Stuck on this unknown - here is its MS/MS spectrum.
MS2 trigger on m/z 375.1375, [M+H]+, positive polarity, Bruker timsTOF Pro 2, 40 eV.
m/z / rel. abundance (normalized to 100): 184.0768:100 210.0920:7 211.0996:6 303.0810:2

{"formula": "C19H22N2O4S", "name": "3-[(3-hydroxypiperidin-1-yl)sulfonyl]-N-methyl-N-phenylbenzamide", "smiles": "c1(N(C)C(=O)c2cccc(S(=O)(=O)N3CCCC(O)C3)c2)ccccc1"}
